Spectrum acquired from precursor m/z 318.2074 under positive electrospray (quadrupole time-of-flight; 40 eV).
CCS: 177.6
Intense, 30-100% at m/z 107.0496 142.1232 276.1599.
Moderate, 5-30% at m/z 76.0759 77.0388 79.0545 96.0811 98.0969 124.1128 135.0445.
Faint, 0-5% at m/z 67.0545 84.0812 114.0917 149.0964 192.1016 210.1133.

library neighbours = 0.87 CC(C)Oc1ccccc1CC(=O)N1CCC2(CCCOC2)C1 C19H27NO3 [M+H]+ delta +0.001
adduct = [M+H]+
formula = C19H27NO3
fragments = 276.1599 C16H22NO3+; 142.1232 C8H16NO+; 135.0445 C8H7O2+; 124.1128 C8H14N+; 107.0496 C7H7O+; 98.0969 C6H12N+; 96.0811 C6H10N+; 79.0545 C6H7+
diagnostic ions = 77.0388 = phenyl
smiles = C1CCN(C(=O)Cc2ccccc2OC(C)C)C2CCCC2O1
name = 1-{octahydro-2H-cyclopenta[b][1,4]oxazepin-5-yl}-2-[2-(propan-2-yloxy)phenyl]ethan-1-one
